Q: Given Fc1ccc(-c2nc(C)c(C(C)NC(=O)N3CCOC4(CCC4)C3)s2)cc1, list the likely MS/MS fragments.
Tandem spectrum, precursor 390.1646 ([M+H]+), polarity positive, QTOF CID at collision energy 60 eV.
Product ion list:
strong (>30%): 219.0397 [C11H8FN2S+] 220.0570 221.0662 263.0660 [C13H12FN2OS+]
medium (5-30%): 122.0411 193.0366 194.0443 [C10H9FNS+]
weak (<5%): 99.0271 139.0024 206.0442 [C11H9FNS+] 248.0428
